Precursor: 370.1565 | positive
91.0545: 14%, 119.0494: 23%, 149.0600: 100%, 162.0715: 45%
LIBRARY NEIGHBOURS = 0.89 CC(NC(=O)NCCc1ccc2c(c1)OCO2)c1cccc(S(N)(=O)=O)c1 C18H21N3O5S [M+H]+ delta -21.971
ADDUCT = [M+H]+
NEUTRAL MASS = 369.1489
FORMULA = C20H20FN3O3
FRAGMENTS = 162.0715 C10H9FN+, 149.0600 C9H9O2+, 119.0494 C8H7O+
DIAGNOSTIC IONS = 91.0545 = benzyl/tropylium
SMILES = CC(NC(=O)NCCc1c[nH]c2ccc(F)cc12)c1ccc2c(c1)OCO2
INSTRUMENT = Bruker timsTOF Pro 2
COLLISION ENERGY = 40 eV
CCS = 181.1
